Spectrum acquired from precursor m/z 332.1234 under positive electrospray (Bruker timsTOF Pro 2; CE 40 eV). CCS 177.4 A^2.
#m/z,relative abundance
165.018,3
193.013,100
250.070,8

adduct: [M+H]+
formula: C17H18FN3OS
groups: amide; benzene ring; thiophene; imidazole; aryl fluoride
smiles: Cc1c(C(=O)NCCCn2ccnc2C)sc2cccc(F)c12
